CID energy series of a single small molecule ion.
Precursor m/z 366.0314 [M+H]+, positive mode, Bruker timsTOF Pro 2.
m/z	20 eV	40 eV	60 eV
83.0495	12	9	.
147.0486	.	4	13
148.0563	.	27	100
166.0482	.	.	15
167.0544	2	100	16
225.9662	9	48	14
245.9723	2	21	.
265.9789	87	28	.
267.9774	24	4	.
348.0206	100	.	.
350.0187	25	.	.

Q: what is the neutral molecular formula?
C14H15BrF3NO2
Structure, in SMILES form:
O=C(NC(CO)c1ccc(Br)cc1C(F)(F)F)C1CCC1
Name:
N-{1-[4-bromo-2-(trifluoromethyl)phenyl]-2-hydroxyethyl}cyclobutanecarboxamide
